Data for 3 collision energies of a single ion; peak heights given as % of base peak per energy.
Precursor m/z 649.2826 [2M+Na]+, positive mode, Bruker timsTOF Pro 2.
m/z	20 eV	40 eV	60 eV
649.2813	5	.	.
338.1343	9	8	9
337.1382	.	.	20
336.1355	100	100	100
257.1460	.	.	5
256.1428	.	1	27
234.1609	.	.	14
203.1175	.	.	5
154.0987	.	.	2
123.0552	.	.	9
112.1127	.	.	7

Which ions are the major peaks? 336.1355 C14H23N3NaO3S+; 256.1428 C13H19N3NaO+; 234.1609 C13H20N3O+. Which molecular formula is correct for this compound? C14H23N3O3S. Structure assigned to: 3-ethyl-N-(2-methanesulfonylcyclohexyl)-N-methyl-1H-pyrazole-5-carboxamide. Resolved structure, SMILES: C1CCC(N(C)C(=O)c2cc(CC)n[nH]2)C(S(C)(=O)=O)C1.
